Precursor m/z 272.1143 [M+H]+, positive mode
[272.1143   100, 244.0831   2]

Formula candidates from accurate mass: C13H13N5O2 (+0.4 ppm), C13H21NOS2 (+2.1 ppm), C8H16F3N5S (-3.1 ppm); 9 CHNOPSFCl formulas within 5 ppm. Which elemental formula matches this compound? C13H13N5O2. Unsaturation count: 10. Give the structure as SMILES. CCn1ncc(-c2ccnc3cc(C(=O)O)nn23)c1C. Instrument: Orbitrap ID-X. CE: 20% (normalized).
